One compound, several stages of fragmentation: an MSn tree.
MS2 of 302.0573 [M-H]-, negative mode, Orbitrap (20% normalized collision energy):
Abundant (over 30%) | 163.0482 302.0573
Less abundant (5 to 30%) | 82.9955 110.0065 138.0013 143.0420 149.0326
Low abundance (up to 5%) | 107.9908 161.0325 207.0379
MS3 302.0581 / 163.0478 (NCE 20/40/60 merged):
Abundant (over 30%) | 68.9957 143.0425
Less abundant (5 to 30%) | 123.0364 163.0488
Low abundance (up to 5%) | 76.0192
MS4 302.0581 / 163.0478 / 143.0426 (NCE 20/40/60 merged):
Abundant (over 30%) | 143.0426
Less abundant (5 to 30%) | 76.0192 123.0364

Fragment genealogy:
C12H11F3N3OS-, minus C6H5NOS gives C6H6F3N2-, minus FH gives C6H5F2N2-
Formula: C12H12F3N3OS
What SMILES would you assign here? O=C(Cn1nc(C(F)(F)F)cc1C)NCc1cccs1
